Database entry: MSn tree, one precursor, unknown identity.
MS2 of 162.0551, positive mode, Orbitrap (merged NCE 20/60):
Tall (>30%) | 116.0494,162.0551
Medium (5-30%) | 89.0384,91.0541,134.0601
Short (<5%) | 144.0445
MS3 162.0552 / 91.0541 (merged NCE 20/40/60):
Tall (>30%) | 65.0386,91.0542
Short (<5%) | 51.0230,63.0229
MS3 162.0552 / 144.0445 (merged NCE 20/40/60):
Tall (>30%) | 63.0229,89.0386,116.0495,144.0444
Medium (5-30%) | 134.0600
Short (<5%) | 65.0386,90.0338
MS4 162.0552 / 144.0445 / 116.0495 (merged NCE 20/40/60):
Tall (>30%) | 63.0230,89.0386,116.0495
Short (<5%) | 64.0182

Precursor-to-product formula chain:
C9H8NO2+, minus H2O gives C9H6NO+, minus CO gives C8H6N+
1. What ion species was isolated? [M+H]+
2. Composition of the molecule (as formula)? C9H7NO2
3. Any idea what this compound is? 1,5-isoquinolinediol
4. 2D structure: O=c1[nH]ccc2c(O)cccc12
